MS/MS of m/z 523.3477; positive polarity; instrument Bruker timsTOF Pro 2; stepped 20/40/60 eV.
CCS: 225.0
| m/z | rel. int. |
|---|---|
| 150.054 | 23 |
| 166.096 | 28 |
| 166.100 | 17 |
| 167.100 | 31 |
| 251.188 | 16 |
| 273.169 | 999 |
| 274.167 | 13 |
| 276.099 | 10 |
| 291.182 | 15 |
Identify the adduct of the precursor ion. [2M+Na]+. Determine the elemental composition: C13H22N4O. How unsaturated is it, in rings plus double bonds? 5. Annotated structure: CCN(C(=O)Nc1c(C)nn(CC)c1C)C1CC1.
